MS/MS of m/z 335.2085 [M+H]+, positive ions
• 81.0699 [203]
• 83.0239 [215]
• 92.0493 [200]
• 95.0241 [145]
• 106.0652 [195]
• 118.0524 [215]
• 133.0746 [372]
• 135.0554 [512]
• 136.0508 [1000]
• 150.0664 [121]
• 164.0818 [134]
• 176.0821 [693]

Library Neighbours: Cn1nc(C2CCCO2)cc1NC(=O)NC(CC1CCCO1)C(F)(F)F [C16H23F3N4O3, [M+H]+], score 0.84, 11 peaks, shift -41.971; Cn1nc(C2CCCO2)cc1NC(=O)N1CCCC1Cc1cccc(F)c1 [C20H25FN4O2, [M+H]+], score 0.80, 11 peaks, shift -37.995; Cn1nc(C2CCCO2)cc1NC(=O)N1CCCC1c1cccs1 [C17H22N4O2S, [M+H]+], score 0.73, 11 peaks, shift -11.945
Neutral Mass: 334.2005
Formula: C17H26N4O3
Fragments: 176.0821 C9H10N3O+; 136.0508 C6H6N3O+; 135.0554 C7H7N2O+; 133.0746 C8H9N2+; 118.0524 C7H6N2+; 92.0493 C6H6N+; 83.0239 C3H3N2O+; 81.0699 C6H9+
Groups: urea; morpholine; pyrazole
Smiles: Cn1nc(C2CCCO2)cc1NC(=O)N1CCOC2(CCCC2)C1
Name: N-[1-methyl-3-(oxolan-2-yl)-1H-pyrazol-5-yl]-6-oxa-9-azaspiro[4.5]decane-9-carboxamide
Instrument: Bruker timsTOF Pro 2
Collision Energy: 60 eV
Ccs: 188.6
